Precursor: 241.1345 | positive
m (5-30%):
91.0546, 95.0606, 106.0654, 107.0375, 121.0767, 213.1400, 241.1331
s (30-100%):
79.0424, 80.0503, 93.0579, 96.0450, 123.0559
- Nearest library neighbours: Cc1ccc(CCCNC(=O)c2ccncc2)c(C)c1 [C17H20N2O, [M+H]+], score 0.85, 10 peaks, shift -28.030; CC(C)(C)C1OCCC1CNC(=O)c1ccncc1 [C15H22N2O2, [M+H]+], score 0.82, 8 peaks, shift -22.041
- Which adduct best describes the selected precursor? [M+H]+
- Assigned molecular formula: C15H16N2O
- Structure, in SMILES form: O=C(NCCCc1ccccc1)c1ccncc1
- Which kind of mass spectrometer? Bruker timsTOF Pro 2
- Energy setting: 40 eV
- CCS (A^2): 158.0
